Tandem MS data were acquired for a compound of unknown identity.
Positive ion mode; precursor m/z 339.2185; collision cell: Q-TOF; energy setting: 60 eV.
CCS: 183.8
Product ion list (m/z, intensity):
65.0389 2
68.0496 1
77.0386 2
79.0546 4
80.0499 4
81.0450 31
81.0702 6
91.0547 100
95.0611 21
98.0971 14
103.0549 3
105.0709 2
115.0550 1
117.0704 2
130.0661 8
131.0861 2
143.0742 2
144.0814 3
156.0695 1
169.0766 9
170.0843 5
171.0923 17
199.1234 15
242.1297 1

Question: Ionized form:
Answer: [M+H]+
Question: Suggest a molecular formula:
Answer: C20H26N4O
Question: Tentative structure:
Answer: O=C(NCc1nccn1CCCc1ccccc1)N1CC2CCC1C2
